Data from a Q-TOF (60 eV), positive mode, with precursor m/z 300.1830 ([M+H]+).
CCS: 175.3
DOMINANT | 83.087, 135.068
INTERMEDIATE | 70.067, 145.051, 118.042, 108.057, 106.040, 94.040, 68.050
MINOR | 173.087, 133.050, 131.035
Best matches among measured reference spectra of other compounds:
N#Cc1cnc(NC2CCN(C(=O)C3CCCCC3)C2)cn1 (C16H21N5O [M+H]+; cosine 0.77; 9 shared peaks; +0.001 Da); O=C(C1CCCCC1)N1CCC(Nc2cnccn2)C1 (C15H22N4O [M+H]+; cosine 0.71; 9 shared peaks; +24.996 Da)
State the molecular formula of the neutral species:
C16H21N5O
Substructure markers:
70.067 = pyrrolinium (proline/pyrrolidine immonium)
Annotated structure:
C1CN(C(=O)C2CCCCC2)CC1Nc1nccnc1C#N
